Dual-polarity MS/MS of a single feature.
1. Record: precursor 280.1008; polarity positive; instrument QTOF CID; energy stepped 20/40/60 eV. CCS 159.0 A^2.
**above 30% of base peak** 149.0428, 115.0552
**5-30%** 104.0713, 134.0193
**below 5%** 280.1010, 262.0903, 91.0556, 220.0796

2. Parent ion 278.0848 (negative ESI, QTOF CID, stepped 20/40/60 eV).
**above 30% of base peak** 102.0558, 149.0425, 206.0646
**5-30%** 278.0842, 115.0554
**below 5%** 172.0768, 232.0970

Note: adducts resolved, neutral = 279.0935 from 280.1008 as [M+H]+; 279.0921 from 278.0848 as [M-H]-.
What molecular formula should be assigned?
C14H17NO3S
Fragment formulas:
from the [M+H]+ precursor, 149.0428 C9H9S+; 134.0193 C8H6S+; 115.0552 C9H7+; 104.0713 C4H10NO2+
Connectivity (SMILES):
CN(CCC(=O)O)C(=O)C1SCCc2ccccc21
